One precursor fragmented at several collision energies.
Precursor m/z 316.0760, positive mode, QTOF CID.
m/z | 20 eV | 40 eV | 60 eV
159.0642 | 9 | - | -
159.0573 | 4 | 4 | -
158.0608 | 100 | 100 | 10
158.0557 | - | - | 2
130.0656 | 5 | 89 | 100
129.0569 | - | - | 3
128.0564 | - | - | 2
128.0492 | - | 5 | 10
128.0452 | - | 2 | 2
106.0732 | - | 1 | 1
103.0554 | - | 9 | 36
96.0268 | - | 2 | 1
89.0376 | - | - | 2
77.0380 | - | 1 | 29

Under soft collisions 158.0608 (C10H8NO+) leads; under hard collisions 130.0656 (C9H8N+) leads.
1. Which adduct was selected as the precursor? [M+H]+
2. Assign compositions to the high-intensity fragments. 158.0608 C10H8NO+, 130.0656 C9H8N+, 128.0492 C9H6N+, 77.0380 C6H5+
3. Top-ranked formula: C15H13N3O3S
4. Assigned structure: Cn1ccc2c(C(=O)NCc3nc(C(=O)O)cs3)cccc21
